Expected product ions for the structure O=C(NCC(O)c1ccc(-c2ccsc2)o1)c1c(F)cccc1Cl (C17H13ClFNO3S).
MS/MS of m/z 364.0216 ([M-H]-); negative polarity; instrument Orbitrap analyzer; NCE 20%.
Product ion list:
mz[41.9979]=68
mz[84.0082]=6
mz[128.9902]=9
mz[149.0052]=7
mz[172.0392]=2
mz[206.0264]=100
mz[234.0211]=73
